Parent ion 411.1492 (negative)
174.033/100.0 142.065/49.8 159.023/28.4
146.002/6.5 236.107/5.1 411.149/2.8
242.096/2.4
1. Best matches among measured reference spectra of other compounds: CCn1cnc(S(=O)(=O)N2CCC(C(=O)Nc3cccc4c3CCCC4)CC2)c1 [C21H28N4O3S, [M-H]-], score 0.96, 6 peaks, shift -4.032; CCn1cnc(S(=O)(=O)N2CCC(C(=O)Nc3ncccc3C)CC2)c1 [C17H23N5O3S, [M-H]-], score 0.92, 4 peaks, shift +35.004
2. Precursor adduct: [M-H]-
3. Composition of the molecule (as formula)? C21H24N4O3S
4. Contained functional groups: amide, sulfonamide, benzene ring, piperidine, imidazole
5. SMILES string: CCn1cnc(S(=O)(=O)N2CCC(C(=O)Nc3cccc4ccccc34)CC2)c1
6. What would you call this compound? 1-[(1-ETHYL-1H-IMIDAZOL-4-YL)SULFONYL]-N-(NAPHTHALEN-1-YL)PIPERIDINE-4-CARBOXAMIDE
7. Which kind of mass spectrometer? Orbitrap ID-X
8. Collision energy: NCE 45%
